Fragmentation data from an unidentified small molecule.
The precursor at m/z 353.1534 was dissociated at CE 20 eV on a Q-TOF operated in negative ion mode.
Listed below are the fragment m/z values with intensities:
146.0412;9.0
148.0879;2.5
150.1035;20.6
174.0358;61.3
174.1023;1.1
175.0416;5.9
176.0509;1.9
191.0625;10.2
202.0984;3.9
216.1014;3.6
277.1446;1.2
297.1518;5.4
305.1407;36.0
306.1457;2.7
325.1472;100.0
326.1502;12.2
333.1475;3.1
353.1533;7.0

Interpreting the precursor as [M-H]- gives M = 353.1534 + 1.0073, i.e. 354.1607 Da.
Accurate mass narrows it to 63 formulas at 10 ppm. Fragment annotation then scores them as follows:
C10H21ClF2N10 -0.1 ppm, 87%
C18H19FN6O +0.7 ppm, 92%
C11H27N6O3PS +1.1 ppm, 91%
No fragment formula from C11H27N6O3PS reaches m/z 333.1475, yet C18H19FN6O explains it as C18H17N6O-.
Best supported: C18H19FN6O, mass error +0.7 ppm, RDBE 12.
Product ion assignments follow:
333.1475 C18H17N6O-, loss of hydrogen fluoride (FH)
216.1014 C11H12N4O-, loss of C7H6FN2
150.1035 C8H12N3-, loss of C10H6FN3O
Compound: O=C(c1cn(Cc2cccc(F)c2)nn1)N1CCCC(c2ccn[nH]2)C1; Formula: C18H19FN6O
